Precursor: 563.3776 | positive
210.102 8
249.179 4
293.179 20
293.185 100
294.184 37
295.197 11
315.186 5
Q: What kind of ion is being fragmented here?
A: [2M+Na]+
Q: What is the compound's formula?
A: C14H26N2O3
Q: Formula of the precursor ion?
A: C28H52N4NaO6+
Q: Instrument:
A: Bruker timsTOF Pro 2
Q: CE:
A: 40 eV
